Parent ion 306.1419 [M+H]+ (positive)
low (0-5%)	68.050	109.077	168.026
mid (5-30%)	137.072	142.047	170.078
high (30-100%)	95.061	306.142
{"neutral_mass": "305.1340", "candidate_formulas": "C16H17F2N3O (+2.1 ppm), C11H20FN5O2S (+8.0 ppm), C10H22ClF2N3O3 (+9.3 ppm); 26 CHNOPSFCl formulas within 10 ppm", "formula": "C16H17F2N3O", "precursor_ion": "C16H18F2N3O+", "fragments": "170.078 C9H10F2N+, 142.047 C7H6F2N+, 137.072 C7H9N2O+", "groups": "amide; benzene ring; pyrazole; aryl fluoride", "smiles": "Cn1cc(CCC(=O)N2CCCc3c(F)ccc(F)c32)cn1", "instrument": "Bruker timsTOF Pro 2", "collision_energy": "20/40/60 eV combined", "ccs": "173.5"}
